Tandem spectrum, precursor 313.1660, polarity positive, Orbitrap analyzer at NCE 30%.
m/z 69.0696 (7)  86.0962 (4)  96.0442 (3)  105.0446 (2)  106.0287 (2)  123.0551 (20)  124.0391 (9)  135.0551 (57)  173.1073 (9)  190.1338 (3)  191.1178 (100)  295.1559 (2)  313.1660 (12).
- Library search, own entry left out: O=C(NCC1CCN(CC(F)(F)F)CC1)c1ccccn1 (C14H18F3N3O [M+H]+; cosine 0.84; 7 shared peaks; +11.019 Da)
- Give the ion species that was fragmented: [M+H]+
- Theoretical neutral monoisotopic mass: 312.1586
- Formula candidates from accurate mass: C17H20N4O2 (+0.3 ppm), C11H26Cl2N6 (-2.8 ppm), C12H20F4N4O (+4.5 ppm); 16 CHNOPSFCl formulas within 5 ppm
- Give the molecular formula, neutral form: C17H20N4O2
- Peak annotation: 191.1178 C11H15N2O+, 190.1338 C11H16N3+, 173.1073 C11H13N2+, 135.0551 C7H7N2O+, 123.0551 C6H7N2O+, 86.0962 C5H12N+, 69.0696 C5H9+
- Double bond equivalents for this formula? 10
- Detected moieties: amide; pyridine
- What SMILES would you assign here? O=C(NCCCCCNC(=O)c1ccccn1)c1ccccn1
